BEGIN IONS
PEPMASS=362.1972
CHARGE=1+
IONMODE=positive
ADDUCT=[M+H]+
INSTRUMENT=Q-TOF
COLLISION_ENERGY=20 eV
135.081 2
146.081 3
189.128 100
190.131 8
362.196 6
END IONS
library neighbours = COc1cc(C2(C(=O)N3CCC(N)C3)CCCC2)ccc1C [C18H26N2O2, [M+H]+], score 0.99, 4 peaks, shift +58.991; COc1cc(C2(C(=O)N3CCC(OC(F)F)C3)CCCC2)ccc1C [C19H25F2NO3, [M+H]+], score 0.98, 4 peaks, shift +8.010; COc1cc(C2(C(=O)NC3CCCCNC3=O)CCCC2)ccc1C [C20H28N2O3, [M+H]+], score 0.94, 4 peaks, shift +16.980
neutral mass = 361.1889
formula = C20H27NO5
fragments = 189.128 C13H17O+
smiles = COc1cc(C2(C(=O)N3CCOC(CC(=O)O)C3)CCCC2)ccc1C
